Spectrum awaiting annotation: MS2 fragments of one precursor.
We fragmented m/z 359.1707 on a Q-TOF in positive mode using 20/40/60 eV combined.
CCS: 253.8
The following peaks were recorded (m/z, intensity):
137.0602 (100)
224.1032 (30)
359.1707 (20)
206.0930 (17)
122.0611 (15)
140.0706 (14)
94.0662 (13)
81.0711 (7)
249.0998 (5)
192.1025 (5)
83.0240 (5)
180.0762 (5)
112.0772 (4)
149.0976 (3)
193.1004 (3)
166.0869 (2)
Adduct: [M+H]+
Precursor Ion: C18H23N4O4+
Fragments: 206.0930 C10H12N3O2+; 137.0602 C8H9O2+; 122.0611 C7H8NO+; 94.0662 C6H8N+; 81.0711 C6H9+
Formula: C18H22N4O4
Rdbe: 10
Smiles: n1oc(C2CC(=O)N(C3CN(C(=O)c4oc(CC)cc4C)C3)C2)nc1C
